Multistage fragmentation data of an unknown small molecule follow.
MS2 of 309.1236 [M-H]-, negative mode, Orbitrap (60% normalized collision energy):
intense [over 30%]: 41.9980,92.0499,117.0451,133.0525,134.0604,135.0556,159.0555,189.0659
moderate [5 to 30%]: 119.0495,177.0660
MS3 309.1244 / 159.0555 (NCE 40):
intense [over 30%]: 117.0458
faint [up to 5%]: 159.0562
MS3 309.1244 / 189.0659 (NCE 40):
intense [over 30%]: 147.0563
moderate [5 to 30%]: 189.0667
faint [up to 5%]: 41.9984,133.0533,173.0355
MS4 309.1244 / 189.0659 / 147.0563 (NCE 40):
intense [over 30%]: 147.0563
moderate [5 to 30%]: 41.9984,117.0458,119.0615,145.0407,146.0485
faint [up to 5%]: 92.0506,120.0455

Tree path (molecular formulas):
C18H17N2O3-, minus C9H10O2 gives C9H7N2O-
C18H17N2O3-, minus C8H8O gives C10H9N2O2-, minus C2H2O gives C8H7N2O-
1. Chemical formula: C18H18N2O3
2. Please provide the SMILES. c1cc(NC(C)=O)ccc1C(=O)NCC1COc2ccccc21
3. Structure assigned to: N-[(2,3-dihydro-1-benzofuran-3-yl)methyl]-4-acetamidobenzamide
